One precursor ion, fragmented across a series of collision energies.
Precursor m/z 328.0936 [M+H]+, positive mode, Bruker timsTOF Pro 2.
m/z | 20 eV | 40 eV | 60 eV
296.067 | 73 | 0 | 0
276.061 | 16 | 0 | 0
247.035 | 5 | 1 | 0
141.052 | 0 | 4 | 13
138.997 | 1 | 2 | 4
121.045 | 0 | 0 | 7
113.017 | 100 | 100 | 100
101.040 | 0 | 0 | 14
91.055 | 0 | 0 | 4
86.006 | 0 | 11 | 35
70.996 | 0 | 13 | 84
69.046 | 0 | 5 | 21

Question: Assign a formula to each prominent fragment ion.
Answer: 296.067 C13H12F2N3OS+; 141.052 C8H7F2+; 86.006 C3H4NS+; 69.046 C3H5N2+
Question: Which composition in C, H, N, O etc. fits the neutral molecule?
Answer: C14H15F2N3O2S
Question: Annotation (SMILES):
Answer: s1cc(COC)nc1NC(=O)NCCc1ccc(F)c(F)c1
